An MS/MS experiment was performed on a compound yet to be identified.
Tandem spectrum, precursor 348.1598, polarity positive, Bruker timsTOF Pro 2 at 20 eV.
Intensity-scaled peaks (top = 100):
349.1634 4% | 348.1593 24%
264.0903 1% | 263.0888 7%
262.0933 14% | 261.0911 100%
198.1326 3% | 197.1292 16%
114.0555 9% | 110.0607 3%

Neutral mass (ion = [M+H]+): 348.1598 - 1.0073 = 347.1525 Da.
Mass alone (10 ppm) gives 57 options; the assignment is C14H25N3O5S, error +3.0 ppm, RDBE 4.
Fragments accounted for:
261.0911 C10H17N2O4S+, loss of morpholine (C4H9NO)
197.1292 C10H17N2O2+, loss of C4H9NO3S
114.0555 C5H8NO2+, loss of C9H18N2O3S
Fragments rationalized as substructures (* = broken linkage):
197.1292 *C1CCCN(C(=O)N2CCOCC2)C1
114.0555 *C(=O)N1CCOCC1
Solution: 4-[3-(morpholine-4-sulfonyl)piperidine-1-carbonyl]morpholine (C14H25N3O5S), SMILES O=C(N1CCOCC1)N1CCCC(S(=O)(=O)N2CCOCC2)C1.
